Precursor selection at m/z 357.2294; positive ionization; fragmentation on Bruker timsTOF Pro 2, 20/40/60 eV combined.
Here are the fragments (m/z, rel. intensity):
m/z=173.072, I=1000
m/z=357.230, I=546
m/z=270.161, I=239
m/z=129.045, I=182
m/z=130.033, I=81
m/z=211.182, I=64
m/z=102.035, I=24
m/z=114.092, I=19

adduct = [M+H]+
neutral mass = 356.2212
formula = C20H28N4O2
groups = tertiary amine, benzene ring, piperidine, morpholine, pyrimidine
smiles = O=c1c2ccccc2ncn1CCN1CCCCC1CN1CCOCC1
name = 3-(2-{2-[(morpholin-4-yl)methyl]piperidin-1-yl}ethyl)-3,4-dihydroquinazolin-4-one
